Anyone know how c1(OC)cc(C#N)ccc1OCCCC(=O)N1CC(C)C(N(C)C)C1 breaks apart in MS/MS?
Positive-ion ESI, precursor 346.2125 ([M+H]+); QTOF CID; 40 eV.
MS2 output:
x <- c(70.0655, 82.0652, 84.0811, 87.0918, 110.0839, 111.0922, 112.1114, 128.0949, 152.1067, 155.1180, 197.1668, 304.1647)
y <- c(9.5, 18.3, 62.5, 35.5, 16.6, 9.3, 33.1, 9.4, 44.4, 100.0, 38.8, 18.9)
